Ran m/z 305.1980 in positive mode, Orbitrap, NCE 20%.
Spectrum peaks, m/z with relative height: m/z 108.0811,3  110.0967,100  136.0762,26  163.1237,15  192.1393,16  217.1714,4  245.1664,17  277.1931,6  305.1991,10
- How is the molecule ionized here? [M+H]+
- What's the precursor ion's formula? C16H25N4O2+
- Fragment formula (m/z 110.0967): C7H12N+
- The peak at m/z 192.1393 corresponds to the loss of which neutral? C4H7N3O
- From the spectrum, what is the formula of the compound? C16H24N4O2
- Rings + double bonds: 7
- Which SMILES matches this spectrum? COCc1cn(C2CC3CCC(C2)N3C(=O)C2CCC2)nn1
